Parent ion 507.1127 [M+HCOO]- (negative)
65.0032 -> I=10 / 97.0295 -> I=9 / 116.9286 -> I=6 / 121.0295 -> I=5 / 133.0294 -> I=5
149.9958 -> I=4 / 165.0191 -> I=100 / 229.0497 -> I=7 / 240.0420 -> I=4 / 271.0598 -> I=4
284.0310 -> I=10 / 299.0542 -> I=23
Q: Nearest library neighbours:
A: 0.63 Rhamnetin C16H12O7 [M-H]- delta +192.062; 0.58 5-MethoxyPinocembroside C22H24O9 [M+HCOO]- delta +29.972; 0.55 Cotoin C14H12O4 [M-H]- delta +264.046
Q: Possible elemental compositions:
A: C14H29Cl2N6O3PS (+1.8 ppm), C15H23Cl2F3N6O3 (-3.4 ppm), C22H22O11 (-3.7 ppm), C18H24ClF5N2O2S (-4.8 ppm); 190 CHNOPSFCl formulas within 5 ppm
Q: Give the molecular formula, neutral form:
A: C22H22O11
Q: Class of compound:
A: Isoflavonoids / O-methylated isoflavonoids
Q: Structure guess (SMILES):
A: C1(O)C(CO)OC(Oc2cc(O)ccc2-c2coc3cc(OC)cc(O)c3c2=O)C(O)C1O
Q: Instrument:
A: Orbitrap ID-X
Q: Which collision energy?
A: NCE 60%
